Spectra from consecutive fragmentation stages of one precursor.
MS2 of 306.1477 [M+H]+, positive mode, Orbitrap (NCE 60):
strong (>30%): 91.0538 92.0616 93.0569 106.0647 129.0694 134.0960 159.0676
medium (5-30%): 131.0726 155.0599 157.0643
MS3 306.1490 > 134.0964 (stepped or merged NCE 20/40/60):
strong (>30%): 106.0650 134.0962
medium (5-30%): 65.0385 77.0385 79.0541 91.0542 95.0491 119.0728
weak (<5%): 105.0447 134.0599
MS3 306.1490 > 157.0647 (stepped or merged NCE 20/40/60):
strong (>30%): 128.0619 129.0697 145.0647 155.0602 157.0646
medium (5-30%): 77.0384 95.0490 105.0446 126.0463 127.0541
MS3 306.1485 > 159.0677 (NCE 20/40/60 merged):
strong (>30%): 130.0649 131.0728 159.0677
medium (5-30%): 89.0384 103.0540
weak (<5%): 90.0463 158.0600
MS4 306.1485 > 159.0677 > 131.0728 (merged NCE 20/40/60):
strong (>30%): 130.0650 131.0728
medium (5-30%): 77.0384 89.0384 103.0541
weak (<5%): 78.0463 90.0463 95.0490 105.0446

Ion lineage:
C20H20NO2+ -(C11H8O2)-> C9H12N+
C20H20NO2+ -(C9H11NO)-> C11H9O+
C20H20NO2+ -(C10H11O)-> C10H9NO+ -(CO)-> C9H9N+
1. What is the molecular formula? C20H19NO2
2. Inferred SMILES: CCN(C(=O)COc1ccc2ccccc2c1)c1ccccc1
